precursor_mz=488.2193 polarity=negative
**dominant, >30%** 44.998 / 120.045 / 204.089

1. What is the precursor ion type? [M+HCOO]-
2. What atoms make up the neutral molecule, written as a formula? C27H29N3O3
3. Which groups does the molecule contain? lactam; urea; benzene ring
4. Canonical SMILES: C(C)Oc1ccc(N2CC(CNC(=O)NC(c3ccccc3)c3ccccc3)CC2=O)cc1
5. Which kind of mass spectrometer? Orbitrap ID-X
6. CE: NCE 60
